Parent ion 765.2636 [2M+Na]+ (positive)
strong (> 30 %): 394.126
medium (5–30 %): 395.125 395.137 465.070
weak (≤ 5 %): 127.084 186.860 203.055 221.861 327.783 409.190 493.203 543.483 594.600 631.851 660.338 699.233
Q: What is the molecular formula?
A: C20H21NO6
Q: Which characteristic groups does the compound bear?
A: carboxylic acid; amide; benzene ring
Q: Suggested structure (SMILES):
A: CCOc1cc(C(=O)NC2COc3ccccc3C2)ccc1OCC(=O)O
Q: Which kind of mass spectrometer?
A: Bruker timsTOF Pro 2
Q: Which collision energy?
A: 60 eV
Q: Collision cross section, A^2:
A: 279.9
